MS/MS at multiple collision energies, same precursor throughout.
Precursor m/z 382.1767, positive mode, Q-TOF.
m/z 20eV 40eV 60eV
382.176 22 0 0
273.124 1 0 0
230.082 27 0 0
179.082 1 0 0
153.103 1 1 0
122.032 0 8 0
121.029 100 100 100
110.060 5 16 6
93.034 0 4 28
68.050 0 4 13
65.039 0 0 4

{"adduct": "[M+H]+", "formula": "C21H23N3O4", "smiles": "Cc1cc(C2CCCN2C(=O)c2ccc(OCc3c(C)noc3C)cc2)no1"}
